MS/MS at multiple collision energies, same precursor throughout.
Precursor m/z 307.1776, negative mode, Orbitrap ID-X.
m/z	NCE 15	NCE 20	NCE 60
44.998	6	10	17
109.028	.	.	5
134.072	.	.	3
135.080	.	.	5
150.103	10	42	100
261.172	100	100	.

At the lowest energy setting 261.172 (C14H21N4O-) is the base peak; at the highest, 150.103 (C8H12N3-) is.
How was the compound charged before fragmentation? [M+HCOO]-. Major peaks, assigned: 261.172 C14H21N4O-, 150.103 C8H12N3-. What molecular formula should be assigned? C14H22N4O. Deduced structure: C(=O)(Nc1cnc(C(C)(C)C)nc1)NC1CC(C)C1.
